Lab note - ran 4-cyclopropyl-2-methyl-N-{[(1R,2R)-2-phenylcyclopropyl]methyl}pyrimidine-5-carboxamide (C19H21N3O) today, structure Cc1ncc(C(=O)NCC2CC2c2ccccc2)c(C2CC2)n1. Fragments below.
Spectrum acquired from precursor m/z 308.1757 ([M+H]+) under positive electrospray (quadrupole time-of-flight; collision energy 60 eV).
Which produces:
Moderate (5 to 30%): 116.0622 [C9H8+],115.0551 [C9H7+],92.0519,133.0769 [C8H9N2+],162.0675 [C8H8N3O+],129.0704 [C10H9+],128.0628 [C10H8+],106.0534 [C6H6N2+],77.0396 [C6H5+],94.0654,120.0455,161.0716 [C9H9N2O+],65.0400,103.0551 [C8H7+],127.0548 [C10H7+]
Intense (over 30%): 91.0551 [C7H7+]
